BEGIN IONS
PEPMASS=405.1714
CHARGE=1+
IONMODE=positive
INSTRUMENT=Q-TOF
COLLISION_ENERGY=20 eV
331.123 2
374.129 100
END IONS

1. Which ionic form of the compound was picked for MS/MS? [M+H]+
2. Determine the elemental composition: C18H24N6O3S
3. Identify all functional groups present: amide, imide, urea, thioether, benzene ring, morpholine
4. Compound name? 1-(2-{[4-(2-ethylphenyl)-5-(morpholin-4-yl)-4H-1,2,4-triazol-3-yl]sulfanyl}acetyl)-3-methylurea
5. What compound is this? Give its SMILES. CCc1ccccc1-n1c(SCC(=O)NC(=O)NC)nnc1N1CCOCC1
